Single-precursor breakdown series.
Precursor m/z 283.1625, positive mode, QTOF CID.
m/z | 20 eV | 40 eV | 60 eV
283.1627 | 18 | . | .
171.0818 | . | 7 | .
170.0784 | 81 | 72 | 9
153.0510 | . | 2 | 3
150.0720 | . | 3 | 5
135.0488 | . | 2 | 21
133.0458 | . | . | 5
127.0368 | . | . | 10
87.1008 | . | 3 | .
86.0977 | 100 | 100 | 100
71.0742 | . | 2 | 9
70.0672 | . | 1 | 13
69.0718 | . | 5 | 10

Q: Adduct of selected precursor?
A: [M+H]+
Q: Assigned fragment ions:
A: 170.0784 C9H10F2N+, 86.0977 C5H12N+, 70.0672 C4H8N+
Q: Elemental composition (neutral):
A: C15H20F2N2O
Q: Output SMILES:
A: C(=O)(C(N)C(C)(C)C)N1CCc2c(F)ccc(F)c2C1
